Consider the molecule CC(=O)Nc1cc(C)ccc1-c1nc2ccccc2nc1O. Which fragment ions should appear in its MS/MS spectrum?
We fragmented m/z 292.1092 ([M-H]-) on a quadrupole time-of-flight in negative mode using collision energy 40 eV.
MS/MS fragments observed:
222.1028 [8%]  231.0798 [4%]  232.0878 [100%]  250.0976 [6%]
Collision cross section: 171.4
